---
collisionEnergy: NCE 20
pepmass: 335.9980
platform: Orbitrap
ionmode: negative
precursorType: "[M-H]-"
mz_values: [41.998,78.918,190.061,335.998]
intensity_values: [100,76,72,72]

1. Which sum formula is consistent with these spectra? C13H12BrN3O3
2. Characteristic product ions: 78.918 = bromide; 41.998 = cyanate
3. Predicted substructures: amide; pyridine; furan; aryl bromide
4. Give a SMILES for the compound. O=C(NCCNC(=O)c1ccc(Br)o1)c1cccnc1
